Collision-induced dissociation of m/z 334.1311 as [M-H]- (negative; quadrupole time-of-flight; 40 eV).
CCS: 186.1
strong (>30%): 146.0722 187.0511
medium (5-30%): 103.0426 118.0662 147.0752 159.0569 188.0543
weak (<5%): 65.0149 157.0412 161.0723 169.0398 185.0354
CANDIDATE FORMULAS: C18H17N5O2 (+0.5 ppm), C13H17F4N5O (+4.3 ppm), C16H22N3O3P (-4.5 ppm), C9H24F2N5O2PS (+8.2 ppm); 48 CHNOPSFCl formulas within 10 ppm
FORMULA: C18H17N5O2
FRAGMENTS: 187.0511 C10H7N2O2-; 146.0722 C8H8N3-; 118.0662 C8H8N-
SMILES: n1ccc2nc(C)c(C(=O)Nc3ccc4c(c3)CCC(=O)N4)c(C)n12
NAME: 5,7-dimethyl-N-(2-oxo-1,2,3,4-tetrahydroquinolin-6-yl)pyrazolo[1,5-a]pyrimidine-6-carboxamide
